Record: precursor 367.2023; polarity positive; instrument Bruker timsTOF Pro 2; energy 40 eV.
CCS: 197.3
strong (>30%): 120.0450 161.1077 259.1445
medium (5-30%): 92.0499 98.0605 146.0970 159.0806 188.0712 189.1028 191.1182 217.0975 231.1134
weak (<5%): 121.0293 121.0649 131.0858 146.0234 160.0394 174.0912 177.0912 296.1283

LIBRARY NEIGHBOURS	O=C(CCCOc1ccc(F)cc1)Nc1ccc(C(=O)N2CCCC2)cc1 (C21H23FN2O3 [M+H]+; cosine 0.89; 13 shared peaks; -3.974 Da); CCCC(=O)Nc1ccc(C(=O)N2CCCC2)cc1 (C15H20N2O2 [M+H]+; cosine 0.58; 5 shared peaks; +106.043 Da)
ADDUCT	[M+H]+
FORMULA	C22H26N2O3
FRAGMENTS	259.1445 C15H19N2O2+, 161.1077 C10H13N2+, 120.0450 C7H6NO+
GROUPS	amide, benzene ring, pyrrolidine
NAME	4-(4-methylphenoxy)-N-[4-(pyrrolidine-1-carbonyl)phenyl]butanamide
SMILES	Cc1ccc(OCCCC(=O)Nc2ccc(C(=O)N3CCCC3)cc2)cc1
